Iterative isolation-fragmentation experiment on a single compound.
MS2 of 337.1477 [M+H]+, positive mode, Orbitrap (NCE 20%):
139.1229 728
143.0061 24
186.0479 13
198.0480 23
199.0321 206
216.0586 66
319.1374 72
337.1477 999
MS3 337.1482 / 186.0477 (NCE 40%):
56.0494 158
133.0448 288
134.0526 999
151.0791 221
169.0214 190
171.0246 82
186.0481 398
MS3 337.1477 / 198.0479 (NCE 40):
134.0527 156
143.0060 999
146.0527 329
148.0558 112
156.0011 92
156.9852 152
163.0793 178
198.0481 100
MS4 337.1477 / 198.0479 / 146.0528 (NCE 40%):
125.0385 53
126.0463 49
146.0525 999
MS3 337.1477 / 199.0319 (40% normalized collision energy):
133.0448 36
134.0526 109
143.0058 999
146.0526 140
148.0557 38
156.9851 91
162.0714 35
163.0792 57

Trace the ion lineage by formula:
C18H23ClFN2O+, minus C9H13NO gives C9H10ClFN+
C18H23ClFN2O+, minus C8H13NO gives C10H10ClFN+, minus ClH3N gives C10H7F+
C18H23ClFN2O+, minus C8H14N2 gives C10H9ClFO+
{"formula": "C18H22ClFN2O", "smiles": "CC1(C#N)CCC(NC2CCOC2c2ccc(Cl)c(F)c2)CC1", "name": "rac-4-{[(2R,3S)-2-(4-chloro-3-fluorophenyl)oxolan-3-yl]amino}-1-methylcyclohexane-1-carbonitrile"}
